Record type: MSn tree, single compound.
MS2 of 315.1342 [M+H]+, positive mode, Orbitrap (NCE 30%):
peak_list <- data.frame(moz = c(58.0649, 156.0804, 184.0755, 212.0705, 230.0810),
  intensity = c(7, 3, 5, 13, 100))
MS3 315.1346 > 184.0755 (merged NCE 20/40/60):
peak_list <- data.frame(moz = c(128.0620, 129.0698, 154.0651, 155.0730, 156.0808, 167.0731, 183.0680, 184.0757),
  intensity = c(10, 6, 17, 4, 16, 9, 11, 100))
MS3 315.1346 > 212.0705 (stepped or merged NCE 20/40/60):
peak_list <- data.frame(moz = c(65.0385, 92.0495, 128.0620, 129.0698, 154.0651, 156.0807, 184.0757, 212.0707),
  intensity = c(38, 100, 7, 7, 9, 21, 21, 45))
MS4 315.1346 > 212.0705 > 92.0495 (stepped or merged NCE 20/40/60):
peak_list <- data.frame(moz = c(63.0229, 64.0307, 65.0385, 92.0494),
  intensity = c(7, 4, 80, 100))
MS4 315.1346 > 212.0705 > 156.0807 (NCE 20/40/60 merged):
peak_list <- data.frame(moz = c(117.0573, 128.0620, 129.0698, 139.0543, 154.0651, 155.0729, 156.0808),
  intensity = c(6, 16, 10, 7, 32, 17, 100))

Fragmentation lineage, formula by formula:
C17H19N2O4+ -(C5H9NO3)-> C12H10NO+
C17H19N2O4+ -(C4H9NO2)-> C13H10NO2+ -(C7H4O2)-> C6H6N+
C17H19N2O4+ -(C4H9NO2)-> C13H10NO2+ -(C2O2)-> C11H10N+
Molecular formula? C17H18N2O4
Translate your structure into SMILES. CC(C)(NC(=O)c1cccc(OCc2cccnc2)c1)C(=O)O
Compound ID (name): 2-methyl-2-({3-[(pyridin-3-yl)methoxy]phenyl}formamido)propanoic acid
